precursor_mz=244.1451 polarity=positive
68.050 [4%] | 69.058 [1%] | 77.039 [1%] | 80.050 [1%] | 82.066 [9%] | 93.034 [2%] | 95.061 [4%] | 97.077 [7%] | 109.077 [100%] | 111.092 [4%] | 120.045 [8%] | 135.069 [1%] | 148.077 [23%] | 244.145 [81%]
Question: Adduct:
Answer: [M+H]+
Question: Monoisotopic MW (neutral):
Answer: 243.1372
Question: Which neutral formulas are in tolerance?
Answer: C11H18FN3O2 (-2.0 ppm), C14H17N3O (+2.7 ppm), C12H22NO2P (-4.1 ppm), C9H17F4N3 (+8.1 ppm); 8 CHNOPSFCl formulas within 10 ppm
Question: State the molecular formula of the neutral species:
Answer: C14H17N3O
Question: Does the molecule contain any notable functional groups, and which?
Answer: aniline nitrogen, benzene ring, pyrazole
Question: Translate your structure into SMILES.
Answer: Cc1nn(C)cc1CN1CCOc2ccccc21
Question: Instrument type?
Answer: Bruker timsTOF Pro 2
Question: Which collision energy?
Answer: stepped 20/40/60 eV
Question: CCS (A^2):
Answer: 158.4
